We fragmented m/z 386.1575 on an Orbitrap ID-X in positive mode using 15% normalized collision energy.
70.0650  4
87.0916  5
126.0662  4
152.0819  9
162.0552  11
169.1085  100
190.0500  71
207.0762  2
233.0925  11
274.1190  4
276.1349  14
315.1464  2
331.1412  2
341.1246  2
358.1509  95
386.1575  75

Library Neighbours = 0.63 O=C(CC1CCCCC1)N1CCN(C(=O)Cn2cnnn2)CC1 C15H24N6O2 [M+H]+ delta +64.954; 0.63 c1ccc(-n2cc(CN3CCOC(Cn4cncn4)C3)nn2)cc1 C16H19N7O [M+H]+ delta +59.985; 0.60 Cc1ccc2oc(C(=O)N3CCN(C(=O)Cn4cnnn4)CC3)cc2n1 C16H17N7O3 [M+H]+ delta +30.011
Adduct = [M+H]+
Neutral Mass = 385.1499
Candidate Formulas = C10H24F4N5O4P (+0.1 ppm), C17H19N7O4 (+1.0 ppm), C9H23F4N7O3S (-4.4 ppm), C14H25F2N3O5S (+5.0 ppm); 50 CHNOPSFCl formulas within 5 ppm
Formula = C17H19N7O4
Fragments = 276.1349 C14H18N3O3+; 190.0500 C10H8NO3+; 162.0552 C9H8NO2+
Smiles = Cc1oc(-c2ccco2)nc1CC(=O)N1CCN(C(=O)Cn2cnnn2)CC1
